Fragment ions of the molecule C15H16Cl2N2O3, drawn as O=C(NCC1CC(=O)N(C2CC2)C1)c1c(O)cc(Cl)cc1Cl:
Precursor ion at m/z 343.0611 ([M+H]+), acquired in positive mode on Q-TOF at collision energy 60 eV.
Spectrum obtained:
MZ = 70.0653, 72.0808, 72.9844, 96.9844, 98.0601, 132.9610, 188.9509
INTENSITY = 2, 13, 12, 11, 10, 94, 100
CCS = 174.2
